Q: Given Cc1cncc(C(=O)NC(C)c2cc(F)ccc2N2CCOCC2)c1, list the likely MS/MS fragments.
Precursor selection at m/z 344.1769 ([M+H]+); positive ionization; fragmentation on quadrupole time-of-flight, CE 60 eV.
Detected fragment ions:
(150.072, 1.00) = C9H9FN+
(136.056, 0.93) = C8H7FN+
(162.072, 0.48) = C10H9FN+
(92.050, 0.48) = C6H6N+
(137.064, 0.41) = C8H8FN+
(148.056, 0.41) = C9H7FN+
(135.049, 0.37) = C8H6FN+
(149.063, 0.29) = C9H8FN+
(163.079, 0.25) = C10H10FN+
(180.119, 0.24) = C11H15FN+
(109.045, 0.22) = C7H6F+
(178.103, 0.18) = C11H13FN+
